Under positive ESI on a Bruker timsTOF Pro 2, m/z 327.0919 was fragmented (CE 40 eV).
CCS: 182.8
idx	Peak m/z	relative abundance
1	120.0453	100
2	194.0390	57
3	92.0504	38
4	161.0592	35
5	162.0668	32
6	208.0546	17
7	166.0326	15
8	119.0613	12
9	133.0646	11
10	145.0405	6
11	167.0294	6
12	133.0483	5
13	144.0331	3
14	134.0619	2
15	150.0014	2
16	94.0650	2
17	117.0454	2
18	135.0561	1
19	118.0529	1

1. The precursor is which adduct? [M+H]+
2. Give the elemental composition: C16H14N4O2S
3. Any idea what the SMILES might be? COc1cccc(-c2nsc(NC(=O)c3cccnc3C)n2)c1
4. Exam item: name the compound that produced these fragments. N-[3-(3-methoxyphenyl)-1,2,4-thiadiazol-5-yl]-2-methylpyridine-3-carboxamide
